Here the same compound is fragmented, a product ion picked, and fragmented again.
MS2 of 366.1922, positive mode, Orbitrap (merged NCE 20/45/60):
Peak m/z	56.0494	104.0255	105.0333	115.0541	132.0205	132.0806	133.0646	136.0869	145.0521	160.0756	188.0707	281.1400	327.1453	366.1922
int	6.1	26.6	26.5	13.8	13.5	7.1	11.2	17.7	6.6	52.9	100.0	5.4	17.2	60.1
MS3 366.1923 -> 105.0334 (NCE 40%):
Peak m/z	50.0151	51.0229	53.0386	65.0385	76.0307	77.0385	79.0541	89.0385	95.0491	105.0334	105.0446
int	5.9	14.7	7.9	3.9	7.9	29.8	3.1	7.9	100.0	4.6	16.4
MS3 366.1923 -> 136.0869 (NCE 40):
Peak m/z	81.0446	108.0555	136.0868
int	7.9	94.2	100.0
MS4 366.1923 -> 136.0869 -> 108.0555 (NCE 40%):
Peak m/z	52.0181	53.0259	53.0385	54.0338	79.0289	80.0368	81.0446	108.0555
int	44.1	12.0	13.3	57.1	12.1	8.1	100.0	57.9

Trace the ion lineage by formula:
C20H24N5O2+ -(C13H19N5O)-> C7H5O+
C20H24N5O2+ -(C13H14N2O2)-> C7H10N3+ -(C2H4)-> C5H6N3+
ADDUCT: [M+H]+
FORMULA: C20H23N5O2
SMILES: O=C(NC1CC1)c1ccc(C(=O)N2CCCN(c3cccnn3)CC2)cc1
